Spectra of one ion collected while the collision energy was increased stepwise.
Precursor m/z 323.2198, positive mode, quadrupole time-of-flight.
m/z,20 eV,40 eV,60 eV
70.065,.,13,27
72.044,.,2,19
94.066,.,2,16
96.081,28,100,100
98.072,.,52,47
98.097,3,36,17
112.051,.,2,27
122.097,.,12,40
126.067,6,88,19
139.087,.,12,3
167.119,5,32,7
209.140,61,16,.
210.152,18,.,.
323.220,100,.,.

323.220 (C15H27N6O2+) is most intense at low collision energy but is overtaken by 96.081 (C6H10N+) at high collision energy.
{"adduct": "[M+H]+", "fragments": "209.140 C10H17N4O+, 167.119 C9H15N2O+, 139.087 C7H11N2O+, 126.067 C5H8N3O+, 122.097 C8H12N+, 112.051 C4H6N3O+, 98.097 C6H12N+, 98.072 C4H8N3+", "formula": "C15H26N6O2", "smiles": "CN(C)c1noc(CN2CCC(N3CCCC3C(N)=O)CC2)n1"}
